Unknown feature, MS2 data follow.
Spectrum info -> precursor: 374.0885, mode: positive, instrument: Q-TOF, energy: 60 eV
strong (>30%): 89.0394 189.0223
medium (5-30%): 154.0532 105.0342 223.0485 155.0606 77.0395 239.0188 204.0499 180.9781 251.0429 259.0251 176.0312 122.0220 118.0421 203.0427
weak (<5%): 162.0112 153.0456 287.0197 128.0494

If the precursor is [M+H]+, then M = 374.0885 - 1.0073 = 373.0812 Da.
formula_candidates=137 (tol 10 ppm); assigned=C16H15ClF3N3O2; error=+2.0 ppm; rdbe=9
So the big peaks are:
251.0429 C12H6F3N2O+, loss of C4H10ClNO
239.0188 C11H6ClF2N2+, loss of C5H10FNO2
223.0485 C11H6F3N2+, loss of C5H10ClNO2
180.9781 C5HClF3N2+, loss of C11H15NO2
155.0606 C10H7N2+, loss of C6H9ClF3NO2
Fragment-to-structure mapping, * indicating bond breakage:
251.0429 *C(=O)c1ccc(Cn2cc(*)c(C(F)(F)F)n2)cc1
223.0485 *c1ccc(Cn2cc(*)c(C(F)(F)F)n2)cc1
180.9781 *Cn1cc(Cl)c(C(F)(F)F)n1
Formula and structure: C16H15ClF3N3O2; O=C(NC1(CO)CC1)c1ccc(Cn2cc(Cl)c(C(F)(F)F)n2)cc1
